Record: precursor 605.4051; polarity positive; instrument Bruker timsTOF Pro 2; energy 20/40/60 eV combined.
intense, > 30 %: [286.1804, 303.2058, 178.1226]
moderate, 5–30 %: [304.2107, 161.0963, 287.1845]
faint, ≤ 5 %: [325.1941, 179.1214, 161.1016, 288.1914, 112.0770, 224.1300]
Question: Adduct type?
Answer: [2M+H]+
Question: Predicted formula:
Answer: C18H26N2O2
Question: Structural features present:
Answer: amide, methoxy, primary amine, benzene ring, pyrrolidine
Question: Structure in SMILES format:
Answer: COc1ccccc1C1CCCN1C(=O)C1CCCC(N)C1
